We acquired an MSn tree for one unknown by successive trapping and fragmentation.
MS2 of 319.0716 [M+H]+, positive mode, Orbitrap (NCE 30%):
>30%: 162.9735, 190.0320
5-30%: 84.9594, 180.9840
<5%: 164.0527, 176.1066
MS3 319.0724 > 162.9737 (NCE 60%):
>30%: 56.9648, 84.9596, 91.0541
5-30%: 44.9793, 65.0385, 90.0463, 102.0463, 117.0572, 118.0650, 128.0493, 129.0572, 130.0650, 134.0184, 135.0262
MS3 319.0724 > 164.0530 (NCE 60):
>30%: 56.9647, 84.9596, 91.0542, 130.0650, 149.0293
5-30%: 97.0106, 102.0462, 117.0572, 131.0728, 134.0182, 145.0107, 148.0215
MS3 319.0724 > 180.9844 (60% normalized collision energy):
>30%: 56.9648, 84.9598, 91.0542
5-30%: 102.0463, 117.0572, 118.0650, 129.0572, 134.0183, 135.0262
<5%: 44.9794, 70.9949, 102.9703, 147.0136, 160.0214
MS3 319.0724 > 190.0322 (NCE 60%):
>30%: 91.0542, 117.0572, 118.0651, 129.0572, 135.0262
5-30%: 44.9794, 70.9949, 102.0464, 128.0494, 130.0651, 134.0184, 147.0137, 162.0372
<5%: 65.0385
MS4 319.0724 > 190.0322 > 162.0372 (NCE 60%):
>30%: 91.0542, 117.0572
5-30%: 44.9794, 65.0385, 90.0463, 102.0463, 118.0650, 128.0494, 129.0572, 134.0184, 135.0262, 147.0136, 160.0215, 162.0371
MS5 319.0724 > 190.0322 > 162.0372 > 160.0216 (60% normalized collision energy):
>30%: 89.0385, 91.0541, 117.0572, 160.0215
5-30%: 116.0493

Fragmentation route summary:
C13H14F3N2O2S+ -(C4H4F3NO2)-> C9H10NS+
C13H14F3N2O2S+ -(C3H6F3NO)-> C10H8NOS+ -(CO)-> C9H8NS+ -(H2)-> C9H6NS+
FORMULA	C13H13F3N2O2S
SMILES	Cc1ccc(-c2c[nH]cc2C(=O)NCC(O)C(F)(F)F)s1
